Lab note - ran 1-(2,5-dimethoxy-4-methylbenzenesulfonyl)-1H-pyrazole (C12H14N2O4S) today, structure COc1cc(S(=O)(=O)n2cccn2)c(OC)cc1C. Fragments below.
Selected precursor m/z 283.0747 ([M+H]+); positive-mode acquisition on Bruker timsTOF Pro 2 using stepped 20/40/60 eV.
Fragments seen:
strong (>30%): 77.0383 [C6H5+] 91.0542 [C7H7+] 123.0811 [C8H11O+] 151.0755 [C9H11O2+]
medium (5-30%): 65.0387 78.0467 93.0338 93.0691 [C7H9+] 106.0416 [C7H6O+] 107.0484 [C7H7O+] 108.0569 [C7H8O+] 119.0490 [C8H7O+] 121.0278 121.0647 [C8H9O+] 124.0542 136.0529 [C8H8O2+] 139.0755 [C8H11O2+] 167.0706 215.0361 [C9H11O4S+]
weak (<5%): 105.0317 [C7H5O+]
